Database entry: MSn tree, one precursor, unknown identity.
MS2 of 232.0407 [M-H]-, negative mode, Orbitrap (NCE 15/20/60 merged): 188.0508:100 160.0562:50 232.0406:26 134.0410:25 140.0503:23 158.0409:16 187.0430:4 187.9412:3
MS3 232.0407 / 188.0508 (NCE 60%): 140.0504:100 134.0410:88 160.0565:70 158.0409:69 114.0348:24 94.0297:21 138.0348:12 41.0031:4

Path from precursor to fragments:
C12H7FNO3-, minus CO2 gives C11H7FNO-
FORMULA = C12H8FNO3
SMILES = O=C(O)c1ccc(=O)n(-c2ccc(F)cc2)c1
